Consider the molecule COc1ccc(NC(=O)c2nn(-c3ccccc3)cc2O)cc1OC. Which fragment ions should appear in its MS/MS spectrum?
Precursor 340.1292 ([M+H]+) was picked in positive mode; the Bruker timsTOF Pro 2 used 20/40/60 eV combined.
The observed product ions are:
#Mass	norm. int.
77.040	0.08
104.050	0.09
132.045	0.03
187.052	1.00
340.130	0.08
